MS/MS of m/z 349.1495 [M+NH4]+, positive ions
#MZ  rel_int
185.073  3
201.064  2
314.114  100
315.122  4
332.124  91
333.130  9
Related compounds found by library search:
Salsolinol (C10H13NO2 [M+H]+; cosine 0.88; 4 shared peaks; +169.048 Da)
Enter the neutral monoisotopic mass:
331.1168
From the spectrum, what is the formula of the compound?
C16H17N3O5
In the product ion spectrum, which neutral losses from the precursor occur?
H3N (ammonia from the adduct) to 332.124
Structure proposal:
O1CCOCC1C(=O)NCc1cccc(-n2ccc(C(=O)O)n2)c1
Instrument:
Bruker timsTOF Pro 2
Collision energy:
20 eV
CCS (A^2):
256.3
